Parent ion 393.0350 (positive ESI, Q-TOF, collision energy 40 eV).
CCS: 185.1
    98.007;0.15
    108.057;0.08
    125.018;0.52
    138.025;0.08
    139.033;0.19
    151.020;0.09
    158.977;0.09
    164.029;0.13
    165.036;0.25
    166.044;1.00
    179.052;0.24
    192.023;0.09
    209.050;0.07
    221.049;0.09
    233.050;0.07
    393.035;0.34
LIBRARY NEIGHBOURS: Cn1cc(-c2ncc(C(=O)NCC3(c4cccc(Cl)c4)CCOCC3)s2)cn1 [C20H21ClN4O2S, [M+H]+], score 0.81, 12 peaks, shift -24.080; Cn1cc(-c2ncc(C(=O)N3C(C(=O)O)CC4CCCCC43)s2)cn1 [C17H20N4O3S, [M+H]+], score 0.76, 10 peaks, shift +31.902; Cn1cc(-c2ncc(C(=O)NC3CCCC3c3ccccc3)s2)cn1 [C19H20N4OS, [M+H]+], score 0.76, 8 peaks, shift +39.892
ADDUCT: [M+H]+
FORMULA: C17H14Cl2N4OS
FRAGMENTS: 166.044 C7H8N3S+; 164.029 C7H6N3S+; 125.018 C5H5N2S+
SMILES: Cn1cc(-c2ncc(C(=O)NC3CC3c3cccc(Cl)c3Cl)s2)cn1
